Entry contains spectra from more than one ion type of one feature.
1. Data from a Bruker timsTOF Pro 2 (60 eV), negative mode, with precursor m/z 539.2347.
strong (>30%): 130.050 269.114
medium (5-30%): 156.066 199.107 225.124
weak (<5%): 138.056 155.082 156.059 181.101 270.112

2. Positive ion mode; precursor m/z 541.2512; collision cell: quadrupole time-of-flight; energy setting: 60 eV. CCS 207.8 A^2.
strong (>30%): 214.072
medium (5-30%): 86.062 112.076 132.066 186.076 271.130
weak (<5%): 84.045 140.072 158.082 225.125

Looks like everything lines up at 270.1210 from 539.2347 as [2M-H]-; 270.1220 from 541.2512 as [2M+H]+ neutral.
{"formula": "C12H18N2O5", "fragments": "from the [2M-H]- precursor, 269.114 C12H17N2O5-, 225.124 C11H17N2O3-, 199.107 C9H15N2O3-, 156.066 C7H10NO3-, 130.050 C5H8NO3-", "smiles": "N1(C(=O)C2CC(=O)N(CC)C2)CCOC(C(=O)O)C1", "name": "4-(1-ethyl-5-oxopyrrolidine-3-carbonyl)morpholine-2-carboxylic acid"}
